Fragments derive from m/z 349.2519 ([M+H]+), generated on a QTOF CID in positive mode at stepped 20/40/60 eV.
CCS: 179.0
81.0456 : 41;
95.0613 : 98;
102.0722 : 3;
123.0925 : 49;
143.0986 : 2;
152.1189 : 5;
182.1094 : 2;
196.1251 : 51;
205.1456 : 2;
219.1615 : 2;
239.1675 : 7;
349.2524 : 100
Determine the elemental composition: C18H29FN6. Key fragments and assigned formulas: 196.1251 C10H15FN3+; 123.0925 C7H11N2+; 95.0613 C5H7N2+. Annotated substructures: tertiary amine; pyrrolidine; imidazole; pyrazole. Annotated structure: C1C(F)CN(Cc2ccnn2C)C1CN(C)Cc1nccn1C(C)C.
